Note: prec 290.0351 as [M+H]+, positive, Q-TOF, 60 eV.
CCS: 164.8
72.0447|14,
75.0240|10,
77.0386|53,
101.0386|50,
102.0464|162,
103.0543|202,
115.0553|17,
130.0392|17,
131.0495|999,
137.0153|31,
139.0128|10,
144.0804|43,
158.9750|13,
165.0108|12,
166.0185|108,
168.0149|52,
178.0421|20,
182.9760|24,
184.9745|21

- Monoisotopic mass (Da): 289.0272
- Empirical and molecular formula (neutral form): C12H13Cl2NO3
- Anyone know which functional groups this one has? amide; alcohol; benzene ring; aryl chloride
- Annotated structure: C1c2c(Cl)cc(Cl)cc2C(N(C)C(=O)CO)C1O
